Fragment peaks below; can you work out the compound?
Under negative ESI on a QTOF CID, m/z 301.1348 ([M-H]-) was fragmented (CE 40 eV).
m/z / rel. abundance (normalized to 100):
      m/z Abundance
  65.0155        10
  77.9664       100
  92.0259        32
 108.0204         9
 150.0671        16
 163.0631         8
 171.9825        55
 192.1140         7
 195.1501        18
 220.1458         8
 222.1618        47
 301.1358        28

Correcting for [M-H]-, the parent compound comes out at 301.1348 + 1.0073 = 302.1421 Da.
Neutral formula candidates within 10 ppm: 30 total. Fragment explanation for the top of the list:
C12H20ClFN6 -0.4 ppm, 49%
C9H23FN4O4S -1.1 ppm, 53%
C12H22N4O3S +2.7 ppm, 97%
On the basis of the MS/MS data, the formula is C12H22N4O3S (+2.7 ppm; 4 rings and double bonds).
Assigned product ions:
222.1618 C12H20N3O-, loss of HNO2S
220.1458 C12H18N3O-, loss of H3NO2S
192.1140 C10H14N3O-, loss of C2H7NO2S
171.9825 C4H2N3O3S-, loss of C8H19N
150.0671 C7H8N3O-, loss of C5H13NO2S
77.9664 NO2S-, loss of C12H21N3O
65.0155 C3HN2-, loss of C9H20N2O3S
In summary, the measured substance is CCC(CC)CN(CC)C(=O)c1c[nH]nc1S(N)(=O)=O, of composition C12H22N4O3S.
